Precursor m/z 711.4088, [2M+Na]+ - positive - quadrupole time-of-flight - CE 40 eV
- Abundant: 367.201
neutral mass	344.2100
formula	C20H28N2O3
precursor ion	C40H56N4NaO6+
